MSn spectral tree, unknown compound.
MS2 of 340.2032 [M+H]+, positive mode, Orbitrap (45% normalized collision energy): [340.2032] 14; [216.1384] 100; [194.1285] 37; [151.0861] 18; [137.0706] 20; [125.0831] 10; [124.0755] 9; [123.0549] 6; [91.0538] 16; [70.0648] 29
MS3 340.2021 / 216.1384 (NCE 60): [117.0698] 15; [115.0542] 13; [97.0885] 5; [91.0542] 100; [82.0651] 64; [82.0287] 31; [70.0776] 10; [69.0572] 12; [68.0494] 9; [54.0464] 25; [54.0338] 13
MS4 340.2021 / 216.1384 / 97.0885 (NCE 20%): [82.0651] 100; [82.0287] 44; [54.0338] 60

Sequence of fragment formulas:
C20H26N3O2+, minus C6H8N2O gives C14H18NO+, minus C8H7O gives C6H11N+
1. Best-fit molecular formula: C20H25N3O2
2. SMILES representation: COc1cnccc1N1CCN(C(=O)C(C)Cc2ccccc2)CC1
